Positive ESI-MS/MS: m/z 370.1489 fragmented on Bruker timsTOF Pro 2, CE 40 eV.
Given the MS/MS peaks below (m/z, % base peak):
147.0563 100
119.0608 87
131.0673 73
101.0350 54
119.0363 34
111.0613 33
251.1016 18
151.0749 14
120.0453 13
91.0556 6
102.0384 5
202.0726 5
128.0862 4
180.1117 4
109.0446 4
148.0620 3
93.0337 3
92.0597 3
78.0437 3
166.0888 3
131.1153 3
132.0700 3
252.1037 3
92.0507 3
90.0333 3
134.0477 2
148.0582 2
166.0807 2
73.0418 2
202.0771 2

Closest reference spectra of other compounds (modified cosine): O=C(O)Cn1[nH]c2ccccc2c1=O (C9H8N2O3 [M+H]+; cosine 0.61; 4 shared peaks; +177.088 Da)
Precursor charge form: [M+H]+
Give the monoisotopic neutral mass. 369.1413
Neutral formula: C16H18F3N5O2
Which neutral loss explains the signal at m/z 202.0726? C7H11F3O
Proposed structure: O=C(Cn1nnn(-c2ccccc2)c1=O)NC1CCC(C(F)(F)F)CC1
